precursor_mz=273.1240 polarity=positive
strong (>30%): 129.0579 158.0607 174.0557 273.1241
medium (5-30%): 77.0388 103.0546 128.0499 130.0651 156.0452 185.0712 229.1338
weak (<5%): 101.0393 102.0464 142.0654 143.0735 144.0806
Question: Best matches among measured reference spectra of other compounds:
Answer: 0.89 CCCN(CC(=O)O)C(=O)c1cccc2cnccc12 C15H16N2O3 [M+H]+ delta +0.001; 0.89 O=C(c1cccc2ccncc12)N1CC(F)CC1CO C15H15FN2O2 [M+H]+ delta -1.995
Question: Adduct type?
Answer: [M+H]+
Question: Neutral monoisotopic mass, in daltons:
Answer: 272.1161
Question: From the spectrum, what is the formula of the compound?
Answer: C15H16N2O3
Question: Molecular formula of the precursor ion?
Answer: C15H17N2O3+
Question: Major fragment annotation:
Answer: 158.0607 C10H8NO+; 156.0452 C10H6NO+; 130.0651 C9H8N+; 129.0579 C9H7N+; 128.0499 C9H6N+
Question: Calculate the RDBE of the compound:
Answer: 9
Question: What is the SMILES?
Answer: CCCN(CC(=O)O)C(=O)c1cccc2ccncc12
Question: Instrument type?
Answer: Bruker timsTOF Pro 2
Question: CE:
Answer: stepped 20/40/60 eV
Question: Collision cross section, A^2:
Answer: 161.2
